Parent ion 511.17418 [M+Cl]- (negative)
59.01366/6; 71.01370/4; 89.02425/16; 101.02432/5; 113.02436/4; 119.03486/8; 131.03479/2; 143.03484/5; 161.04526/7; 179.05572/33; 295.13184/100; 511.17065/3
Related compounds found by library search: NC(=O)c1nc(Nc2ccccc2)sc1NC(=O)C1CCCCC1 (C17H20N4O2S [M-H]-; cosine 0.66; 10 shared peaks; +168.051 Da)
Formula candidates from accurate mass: C25H32O9 (+0.3 ppm), C13H30ClF5N8O3 (-0.4 ppm), C19H42ClN2O3PS2 (-3.2 ppm), C19H41O7PS2 (+3.5 ppm), C18H28F3N8O2P (+4.8 ppm); 124 CHNOPSFCl formulas within 5 ppm
Molecular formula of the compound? C25H32O9
Looking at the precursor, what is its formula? C25H32ClO9-
Neutral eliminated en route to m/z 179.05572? C19H21ClO3
Identified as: 1,7-bis(4-hydroxyphenyl)-5-[(2R,3R,4S,5S,6R)-3,4,5-trihydroxy-6-(hydroxymethyl)oxan-2-yl]oxyheptan-3-one
Connectivity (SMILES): O=C(CCc1ccc(O)cc1)CC(CCc1ccc(O)cc1)OC1OC(CO)C(O)C(O)C1O
Family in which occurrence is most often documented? Betulaceae
Which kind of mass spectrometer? Orbitrap ID-X
Which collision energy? 20% (normalized)
